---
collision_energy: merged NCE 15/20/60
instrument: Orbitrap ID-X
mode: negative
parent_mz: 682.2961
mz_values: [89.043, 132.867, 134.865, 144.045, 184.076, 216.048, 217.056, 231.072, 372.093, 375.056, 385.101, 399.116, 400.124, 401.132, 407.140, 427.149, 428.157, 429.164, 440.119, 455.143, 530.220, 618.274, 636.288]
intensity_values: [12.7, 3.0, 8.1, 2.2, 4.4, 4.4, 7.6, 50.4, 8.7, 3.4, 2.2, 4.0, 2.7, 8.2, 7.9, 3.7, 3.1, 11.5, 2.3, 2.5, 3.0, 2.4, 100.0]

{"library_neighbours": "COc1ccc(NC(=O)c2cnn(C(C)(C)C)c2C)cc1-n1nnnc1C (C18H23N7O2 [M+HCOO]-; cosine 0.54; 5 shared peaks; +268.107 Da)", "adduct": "[M+HCOO]-", "formula": "C38H43N3O4S", "smiles": "CCOc1ccc(-c2ccc(Cn3c(CC(C)(C)C(=O)O)c(SC(C)(C)C)c4cc(OCc5ccc(C)cn5)ccc43)cc2)cn1", "name": "Fiboflapon"}
